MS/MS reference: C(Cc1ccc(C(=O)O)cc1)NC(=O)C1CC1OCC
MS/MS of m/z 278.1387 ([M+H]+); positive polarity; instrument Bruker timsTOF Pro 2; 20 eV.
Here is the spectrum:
tall (>30%):
131.051 / 232.098
medium (5-30%):
85.028 / 105.071 / 149.059 / 204.103 / 260.127
short (<5%):
84.044 / 177.092 / 214.090 / 278.142
CCS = 172.5
